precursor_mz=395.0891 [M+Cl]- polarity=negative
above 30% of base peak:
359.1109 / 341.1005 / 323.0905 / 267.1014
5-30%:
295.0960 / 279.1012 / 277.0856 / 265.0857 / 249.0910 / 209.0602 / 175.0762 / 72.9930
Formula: C19H20O7
Fragments: 359.1109 C19H19O7-, 341.1005 C19H17O6-, 175.0762 C11H11O2-
Class: Benzenoids > Tetralins
Smiles: CC1CC(=O)C2C(O)(C1)CC(O)C13OC21C(=O)c1cccc(O)c1C3O
Instrument: Orbitrap ID-X, MSn scans merged into one pseudo-MS2
Collision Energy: NCE 15/20/40/60 merged
